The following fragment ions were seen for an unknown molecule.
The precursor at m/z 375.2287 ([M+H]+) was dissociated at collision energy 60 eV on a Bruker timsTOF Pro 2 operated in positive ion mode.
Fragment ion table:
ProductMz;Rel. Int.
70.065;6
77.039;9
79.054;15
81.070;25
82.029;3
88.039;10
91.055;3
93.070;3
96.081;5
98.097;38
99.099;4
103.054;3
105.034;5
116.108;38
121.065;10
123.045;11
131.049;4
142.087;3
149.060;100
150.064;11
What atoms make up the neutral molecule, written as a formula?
C21H30N2O4
Key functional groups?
alcohol, urea, benzene ring, piperidine
What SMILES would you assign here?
O=C(NCC1(c2ccc3c(c2)OCCO3)CCCC1)N1CCCC(CO)C1
